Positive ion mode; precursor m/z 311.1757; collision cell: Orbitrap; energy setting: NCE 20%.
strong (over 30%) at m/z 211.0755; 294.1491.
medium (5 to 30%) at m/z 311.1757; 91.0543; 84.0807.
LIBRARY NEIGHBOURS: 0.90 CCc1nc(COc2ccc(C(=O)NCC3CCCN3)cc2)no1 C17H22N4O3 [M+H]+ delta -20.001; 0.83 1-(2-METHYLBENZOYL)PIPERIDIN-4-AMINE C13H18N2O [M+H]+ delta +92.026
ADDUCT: [M+H]+
FORMULA: C19H22N2O2
PRECURSOR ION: C19H23N2O2+
FRAGMENTS: 294.1491 C19H20NO2+, 211.0755 C14H11O2+, 91.0543 C7H7+
SMILES: NC1(CNC(=O)c2ccc(OCc3ccccc3)cc2)CCC1
